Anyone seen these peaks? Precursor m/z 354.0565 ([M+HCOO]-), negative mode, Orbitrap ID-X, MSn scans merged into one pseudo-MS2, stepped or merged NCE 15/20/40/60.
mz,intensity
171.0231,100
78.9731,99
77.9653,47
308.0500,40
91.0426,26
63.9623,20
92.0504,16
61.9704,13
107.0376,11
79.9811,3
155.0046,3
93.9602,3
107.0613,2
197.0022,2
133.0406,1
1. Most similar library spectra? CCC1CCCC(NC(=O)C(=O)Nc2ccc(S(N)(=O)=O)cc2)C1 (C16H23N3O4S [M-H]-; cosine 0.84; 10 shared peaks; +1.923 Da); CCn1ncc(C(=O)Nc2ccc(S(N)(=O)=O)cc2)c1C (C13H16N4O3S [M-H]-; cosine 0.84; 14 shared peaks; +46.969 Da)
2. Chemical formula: C13H12FN3O3S
3. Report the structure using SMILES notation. NS(=O)(=O)c1ccc(NC(=O)Nc2ccc(F)cc2)cc1
